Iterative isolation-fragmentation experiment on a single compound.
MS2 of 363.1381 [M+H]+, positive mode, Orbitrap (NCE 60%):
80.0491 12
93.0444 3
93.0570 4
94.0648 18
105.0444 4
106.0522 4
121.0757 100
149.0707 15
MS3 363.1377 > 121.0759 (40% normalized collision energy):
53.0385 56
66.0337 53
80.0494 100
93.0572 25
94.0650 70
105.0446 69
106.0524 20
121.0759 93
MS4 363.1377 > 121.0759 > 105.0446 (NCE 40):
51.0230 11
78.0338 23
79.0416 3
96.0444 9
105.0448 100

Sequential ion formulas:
C18H21ClFN4O+ -(C11H12ClFN2O)-> C7H9N2+ -(CH4)-> C6H5N2+
Which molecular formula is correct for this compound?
C18H20ClFN4O
Enter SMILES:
Cn1ncc(C(=O)NC2CCN(c3ccc(Cl)c(F)c3)C2)c1C1CC1
